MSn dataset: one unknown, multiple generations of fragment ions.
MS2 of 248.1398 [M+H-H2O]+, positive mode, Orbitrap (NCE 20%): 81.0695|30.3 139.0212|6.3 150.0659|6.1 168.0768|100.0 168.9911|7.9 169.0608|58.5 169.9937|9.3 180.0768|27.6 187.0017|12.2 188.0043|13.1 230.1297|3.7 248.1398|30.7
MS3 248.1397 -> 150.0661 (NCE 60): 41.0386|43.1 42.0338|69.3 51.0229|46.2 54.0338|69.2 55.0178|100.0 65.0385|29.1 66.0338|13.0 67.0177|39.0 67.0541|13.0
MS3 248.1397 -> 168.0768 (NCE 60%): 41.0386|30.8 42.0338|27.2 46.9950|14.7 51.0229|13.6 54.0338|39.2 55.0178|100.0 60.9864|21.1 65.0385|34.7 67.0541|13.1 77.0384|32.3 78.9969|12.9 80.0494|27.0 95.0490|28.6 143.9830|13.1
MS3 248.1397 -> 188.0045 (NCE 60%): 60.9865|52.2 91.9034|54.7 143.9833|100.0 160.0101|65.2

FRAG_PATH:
C13H18N3O2+ -(C6H10O)-> C7H8N3O+
C13H18N3O2+ -(C6H8)-> C7H10N3O2+
{"formula": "C13H19N3O3", "smiles": "Cc1n[nH]c(=O)c(C(=O)NCC2CCCC2O)c1C"}
